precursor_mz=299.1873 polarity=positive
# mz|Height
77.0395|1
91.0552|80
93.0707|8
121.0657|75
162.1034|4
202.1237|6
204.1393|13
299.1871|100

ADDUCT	[M+H]+
FORMULA	C17H22N4O
PRECURSOR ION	C17H23N4O+
DIAGNOSTIC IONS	91.0552 = benzyl/tropylium
NAME	N-{1-[(2-methoxyphenyl)methyl]piperidin-4-yl}pyridazin-3-amine
SMILES	C1CC(Nc2cccnn2)CCN1Cc1ccccc1OC
INSTRUMENT	Bruker timsTOF Pro 2
COLLISION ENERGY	20/40/60 eV combined
CCS	167.5
